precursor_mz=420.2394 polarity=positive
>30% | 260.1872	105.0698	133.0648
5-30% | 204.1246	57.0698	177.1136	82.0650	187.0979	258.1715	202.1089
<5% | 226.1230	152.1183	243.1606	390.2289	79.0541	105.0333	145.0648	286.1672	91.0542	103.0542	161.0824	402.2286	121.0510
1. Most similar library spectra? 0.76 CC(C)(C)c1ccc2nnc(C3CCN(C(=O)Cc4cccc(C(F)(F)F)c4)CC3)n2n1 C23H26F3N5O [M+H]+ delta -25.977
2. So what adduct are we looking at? [M+H]+
3. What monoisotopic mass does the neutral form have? 419.2321
4. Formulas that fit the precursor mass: C24H29N5O2 (0.0 ppm), C17H34F4N3O2P (-0.8 ppm), C14H35F2N7OS2 (+2.1 ppm), C12H32F2N9O3P (-3.0 ppm); 36 CHNOPSFCl formulas within 5 ppm
5. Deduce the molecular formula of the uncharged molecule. C24H29N5O2
6. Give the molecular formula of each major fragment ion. 260.1872 C14H22N5+; 204.1246 C10H14N5+; 187.0979 C10H11N4+; 177.1136 C9H13N4+; 133.0648 C9H9O+; 105.0698 C8H9+; 82.0650 C5H8N+; 57.0698 C4H9+
7. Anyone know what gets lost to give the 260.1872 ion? C10H8O2
8. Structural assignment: CC(C)(C)c1ccc2nnc(C3CCN(C(=O)C4COc5ccccc5C4)CC3)n2n1
9. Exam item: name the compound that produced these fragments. 4-{6-tert-butyl-[1,2,4]triazolo[4,3-b]pyridazin-3-yl}-1-(3,4-dihydro-2H-1-benzopyran-3-carbonyl)piperidine
10. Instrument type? Orbitrap ID-X
11. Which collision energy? NCE 60%
